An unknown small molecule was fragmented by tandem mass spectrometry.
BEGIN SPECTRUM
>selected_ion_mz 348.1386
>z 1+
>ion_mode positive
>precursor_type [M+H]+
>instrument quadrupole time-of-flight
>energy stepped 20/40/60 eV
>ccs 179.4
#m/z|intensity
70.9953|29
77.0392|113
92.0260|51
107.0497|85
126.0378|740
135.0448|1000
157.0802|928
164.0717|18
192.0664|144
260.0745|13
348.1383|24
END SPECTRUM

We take [M+H]+, so the intact neutral weighs 348.1386 - 1.0073 = 347.1313 Da.
Formula: C17H21N3O3S, +2.8 ppm, RDBE 9 (one of 72 candidates at 10 ppm).
Explaining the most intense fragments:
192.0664 C10H10NO3+, loss of C7H12N2S
157.0802 C7H13N2S+, loss of C10H9NO3
135.0448 C8H7O2+, loss of C9H15N3OS; methylenedioxybenzyl or methoxybenzoyl
126.0378 C6H8NS+, loss of C11H14N2O3
107.0497 C7H7O+, loss of C10H15N3O2S
77.0392 C6H5+, loss of C11H17N3O3S; phenyl
The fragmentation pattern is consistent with CCc1nc(CN(C)C(=O)CNC(=O)c2ccc(OC)cc2)cs1, formula C17H21N3O3S.
